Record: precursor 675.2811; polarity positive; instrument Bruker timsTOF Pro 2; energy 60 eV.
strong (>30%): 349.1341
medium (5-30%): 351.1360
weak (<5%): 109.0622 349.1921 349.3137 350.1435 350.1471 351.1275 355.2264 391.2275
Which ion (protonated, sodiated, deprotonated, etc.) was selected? [2M+Na]+
So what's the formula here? C19H22N2OS
Which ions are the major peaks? 349.1341 C19H22N2NaOS+
2D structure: Cc1csc(C2CCN(C(=O)C3(c4ccccc4)CC3)CC2)n1
